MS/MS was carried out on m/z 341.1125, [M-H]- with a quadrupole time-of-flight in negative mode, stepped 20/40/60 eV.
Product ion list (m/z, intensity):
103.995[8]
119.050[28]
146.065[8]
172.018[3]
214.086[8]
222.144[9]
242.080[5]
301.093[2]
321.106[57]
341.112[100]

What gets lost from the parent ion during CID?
FH (hydrogen fluoride) to 321.106
Molecular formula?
C16H17F3N2O3
Resolved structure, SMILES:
c1cc(O)cc2c1CCN(C(=O)C1CC(=O)N(CC(F)(F)F)C1)C2
